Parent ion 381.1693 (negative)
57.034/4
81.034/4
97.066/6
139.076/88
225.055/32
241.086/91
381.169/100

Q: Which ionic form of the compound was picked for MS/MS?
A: [M-H]-
Q: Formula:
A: C23H26O5
Q: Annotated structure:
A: CC1(C)CC(=O)C2=C(C1)OC1=C(C(=O)CC(C)(C)C1)C2c1ccc(O)cc1O
Q: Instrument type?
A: Orbitrap ID-X
Q: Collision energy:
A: NCE 20/30/60 merged
